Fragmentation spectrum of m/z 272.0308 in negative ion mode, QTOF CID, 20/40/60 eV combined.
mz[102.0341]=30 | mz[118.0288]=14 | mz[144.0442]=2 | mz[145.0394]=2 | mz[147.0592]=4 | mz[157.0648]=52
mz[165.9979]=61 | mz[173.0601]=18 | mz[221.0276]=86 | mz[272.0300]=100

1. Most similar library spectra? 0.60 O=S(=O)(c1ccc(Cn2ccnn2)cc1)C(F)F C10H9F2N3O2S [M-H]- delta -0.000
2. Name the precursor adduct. [M-H]-
3. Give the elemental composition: C10H9F2N3O2S
4. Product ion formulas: 221.0276 C9H7N3O2S-, 157.0648 C9H7N3-
5. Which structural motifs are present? sulfone, benzene ring
6. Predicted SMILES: O=S(=O)(c1ccc(Cn2cncn2)cc1)C(F)F
